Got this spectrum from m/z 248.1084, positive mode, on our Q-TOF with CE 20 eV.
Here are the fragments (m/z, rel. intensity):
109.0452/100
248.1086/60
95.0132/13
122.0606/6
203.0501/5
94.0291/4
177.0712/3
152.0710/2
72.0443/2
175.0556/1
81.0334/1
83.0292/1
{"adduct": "[M+H]+", "formula": "C14H14FNO2", "smiles": "CCN(Cc1cccc(F)c1)C(=O)c1ccoc1"}
